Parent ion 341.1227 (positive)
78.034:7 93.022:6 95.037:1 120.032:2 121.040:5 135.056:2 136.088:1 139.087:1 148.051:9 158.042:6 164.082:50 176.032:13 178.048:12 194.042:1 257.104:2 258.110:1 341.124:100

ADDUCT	[M+H]+
NEUTRAL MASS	340.1147
FORMULA	C15H15F3N4O2
PRECURSOR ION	C15H16F3N4O2+
FRAGMENTS	178.048 C7H7F3NO+, 176.032 C7H5F3NO+, 164.082 C8H10N3O+
GROUPS	amide; pyridine; trifluoromethyl
NAME	N-[5-(dimethylamino)pyridin-3-yl]-6-(2,2,2-trifluoroethoxy)pyridine-2-carboxamide
SMILES	c1ncc(NC(=O)c2cccc(OCC(F)(F)F)n2)cc1N(C)C
INSTRUMENT	Bruker timsTOF Pro 2
COLLISION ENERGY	stepped 20/40/60 eV
CCS	175.4
